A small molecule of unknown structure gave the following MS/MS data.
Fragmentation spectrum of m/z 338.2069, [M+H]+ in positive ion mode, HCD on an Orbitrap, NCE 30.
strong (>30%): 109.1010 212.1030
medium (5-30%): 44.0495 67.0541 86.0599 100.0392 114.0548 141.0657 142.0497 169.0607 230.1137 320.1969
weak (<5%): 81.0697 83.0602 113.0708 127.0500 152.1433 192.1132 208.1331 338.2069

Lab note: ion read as [M+H]+, so M = 338.2069 - 1.0073 = 337.1996 Da.
How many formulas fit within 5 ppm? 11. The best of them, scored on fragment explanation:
C15H29F2N3OS -0.9 ppm, 85%
C17H27N3O4 -1.6 ppm, 100%
C10H27N9O2S -3.6 ppm, 92%
C17H27N3O4 explains m/z 142.0497 as C6H8NO3+, a fragment for which C10H27N9O2S has no subformula.
Going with C17H27N3O4 here - most fragments fit it, -1.6 ppm off, RDBE 6.
The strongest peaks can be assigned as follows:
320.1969 C17H26N3O3+, loss of water (H2O)
212.1030 C9H14N3O3+, loss of C8H14O
169.0607 C7H9N2O3+, loss of C10H19NO
141.0657 C6H9N2O2+, loss of C11H19NO2
109.1010 C8H13+, loss of C9H15N3O4
86.0599 C4H8NO+, loss of C13H20N2O3
67.0541 C5H7+, loss of C12H21N3O4
Parts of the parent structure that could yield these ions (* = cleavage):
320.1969 *CCN(CC1(*)CCCCCC1)C(=O)COCc1nc(CC)no1
169.0607 *C(=O)COCc1nc(CC)no1
141.0657 *COCc1nc(CC)no1
109.1010 *CC1(*)CCCCCC1
Annotation: CCc1noc(COCC(=O)N2CCOC3(CCCCCC3)C2)n1, C17H27N3O4
